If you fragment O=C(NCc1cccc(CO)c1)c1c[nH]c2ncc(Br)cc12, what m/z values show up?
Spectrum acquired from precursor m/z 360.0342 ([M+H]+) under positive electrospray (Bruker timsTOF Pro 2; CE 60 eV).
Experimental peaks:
**STRONG (30-100%)** 91.055 / 118.053 / 121.065 / 194.956 / 195.963 / 205.077 / 218.085 / 219.092 / 222.951
**MEDIUM (5-30%)** 77.040 / 116.037 / 117.045 / 120.081 / 144.032 / 145.040 / 196.971
CCS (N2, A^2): 182.2
